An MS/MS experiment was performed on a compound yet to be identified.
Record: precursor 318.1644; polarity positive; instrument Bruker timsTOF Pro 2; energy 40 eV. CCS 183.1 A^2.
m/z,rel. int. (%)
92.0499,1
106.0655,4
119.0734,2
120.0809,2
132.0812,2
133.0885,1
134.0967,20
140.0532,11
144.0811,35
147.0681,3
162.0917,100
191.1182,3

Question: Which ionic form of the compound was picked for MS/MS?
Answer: [M+H]+
Question: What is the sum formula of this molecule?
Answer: C17H23N3OS
Question: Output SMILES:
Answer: CCc1cnc(CCNC(=O)c2ccc(C)nc2C(C)C)s1
Question: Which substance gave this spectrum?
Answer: N-[2-(5-ethyl-1,3-thiazol-2-yl)ethyl]-6-methyl-2-(propan-2-yl)pyridine-3-carboxamide
